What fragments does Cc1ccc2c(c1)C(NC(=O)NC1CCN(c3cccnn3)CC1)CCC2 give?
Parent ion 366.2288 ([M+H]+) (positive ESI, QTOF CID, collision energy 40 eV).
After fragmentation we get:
strong (>30%): 145.1015 205.1089
medium (5-30%): 105.0702 108.0560 130.0781 134.0718 162.1030 179.1299
weak (<5%): 117.0702
Ion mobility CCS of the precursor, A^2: 189.2
